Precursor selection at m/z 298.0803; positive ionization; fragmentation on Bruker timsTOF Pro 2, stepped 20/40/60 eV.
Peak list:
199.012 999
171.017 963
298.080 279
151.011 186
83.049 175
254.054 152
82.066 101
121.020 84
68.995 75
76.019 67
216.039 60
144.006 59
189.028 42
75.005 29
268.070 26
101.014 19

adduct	[M+H]+
neutral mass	297.0725
precursor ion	C13H11F3N3O2+
formula	C13H10F3N3O2
groups	amide; nitrile; pyridine; morpholine; trifluoromethyl
name	5-{3-oxa-6-azabicyclo[3.1.1]heptane-6-carbonyl}-2-(trifluoromethyl)pyridine-3-carbonitrile
smiles	N#Cc1cc(C(=O)N2C3COCC2C3)cnc1C(F)(F)F
